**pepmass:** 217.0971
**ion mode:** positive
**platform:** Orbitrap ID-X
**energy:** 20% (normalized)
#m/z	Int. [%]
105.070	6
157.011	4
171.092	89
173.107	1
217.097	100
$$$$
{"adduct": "[M+H]+", "formula": "C12H12N2O2", "smiles": "Cc1nn(CC(=O)O)cc1-c1ccccc1"}
